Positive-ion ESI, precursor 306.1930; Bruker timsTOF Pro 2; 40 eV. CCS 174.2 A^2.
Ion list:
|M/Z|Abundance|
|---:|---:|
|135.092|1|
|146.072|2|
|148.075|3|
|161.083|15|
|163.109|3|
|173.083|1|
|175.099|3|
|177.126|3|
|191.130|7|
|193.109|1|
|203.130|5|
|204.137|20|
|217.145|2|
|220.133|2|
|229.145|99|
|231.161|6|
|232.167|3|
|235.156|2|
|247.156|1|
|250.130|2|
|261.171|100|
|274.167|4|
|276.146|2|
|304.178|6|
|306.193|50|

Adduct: [M+H]+
Formula: C15H23N5O2
Smiles: C(N)(=O)C1CC(OC)CN1c1cc(N2CCCCC2)ncn1
